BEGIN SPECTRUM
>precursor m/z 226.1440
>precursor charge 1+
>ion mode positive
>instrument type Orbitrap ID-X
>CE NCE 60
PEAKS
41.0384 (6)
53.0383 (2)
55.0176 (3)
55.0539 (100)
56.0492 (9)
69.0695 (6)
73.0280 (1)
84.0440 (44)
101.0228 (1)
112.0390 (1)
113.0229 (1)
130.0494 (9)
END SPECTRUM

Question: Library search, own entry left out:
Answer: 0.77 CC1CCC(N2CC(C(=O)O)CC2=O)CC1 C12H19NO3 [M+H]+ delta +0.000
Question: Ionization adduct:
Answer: [M+H]+
Question: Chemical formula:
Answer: C12H19NO3
Question: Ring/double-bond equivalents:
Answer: 4
Question: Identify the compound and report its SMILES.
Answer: O=C1CC(C(=O)O)CN1C1CCCCCC1
